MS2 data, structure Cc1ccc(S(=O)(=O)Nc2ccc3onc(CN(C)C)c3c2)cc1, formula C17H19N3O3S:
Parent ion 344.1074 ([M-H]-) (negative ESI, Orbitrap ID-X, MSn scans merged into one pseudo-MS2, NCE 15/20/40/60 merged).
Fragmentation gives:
63.9623 40 O2S-
91.0553 16 C7H7-
107.0503 3
155.0172 100 C7H7O2S-
286.0416 79 C14H10N2O3S-
287.0497 5 C14H11N2O3S-
344.1067 7 C17H18N3O3S-
